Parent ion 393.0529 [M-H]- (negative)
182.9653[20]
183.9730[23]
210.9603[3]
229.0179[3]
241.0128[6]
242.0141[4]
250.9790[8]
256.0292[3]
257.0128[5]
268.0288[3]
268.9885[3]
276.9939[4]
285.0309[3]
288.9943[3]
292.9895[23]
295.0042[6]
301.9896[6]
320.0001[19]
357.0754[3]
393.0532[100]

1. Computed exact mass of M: 394.0599
2. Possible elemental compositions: C17H16Cl2N4O3 (+0.6 ppm), C14H15N6O4PS (-2.9 ppm), C13H19ClF4N2OS2 (+9.7 ppm); 224 CHNOPSFCl formulas within 10 ppm
3. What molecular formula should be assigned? C17H16Cl2N4O3
4. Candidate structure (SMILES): CCc1nnc(C2CC(O)CN2C(=O)c2[nH]c3ccc(Cl)cc3c2Cl)o1
5. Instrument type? Bruker timsTOF Pro 2
6. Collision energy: 20/40/60 eV combined
7. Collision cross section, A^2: 183.9
